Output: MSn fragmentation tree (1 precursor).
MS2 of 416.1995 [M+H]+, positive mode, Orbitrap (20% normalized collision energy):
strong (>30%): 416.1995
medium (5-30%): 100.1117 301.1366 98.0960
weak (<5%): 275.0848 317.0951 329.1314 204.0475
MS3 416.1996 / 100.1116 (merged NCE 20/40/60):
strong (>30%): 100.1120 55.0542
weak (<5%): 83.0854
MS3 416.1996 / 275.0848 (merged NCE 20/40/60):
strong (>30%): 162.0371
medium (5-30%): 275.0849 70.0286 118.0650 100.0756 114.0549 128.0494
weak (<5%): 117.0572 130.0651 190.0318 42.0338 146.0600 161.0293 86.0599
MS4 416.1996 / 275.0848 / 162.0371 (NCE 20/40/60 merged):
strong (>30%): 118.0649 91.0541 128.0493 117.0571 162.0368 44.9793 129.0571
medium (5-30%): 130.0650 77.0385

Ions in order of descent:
C22H30N3O3S+, minus C16H16N2O3S gives C6H14N+
C22H30N3O3S+, minus C8H15NO gives C14H15N2O2S+, minus C5H7NO2 gives C9H8NS+
{"formula": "C22H29N3O3S", "smiles": "O=C(CSc1cn(CC(=O)N2CCOCC2)c2ccccc12)N1CCCCCC1"}
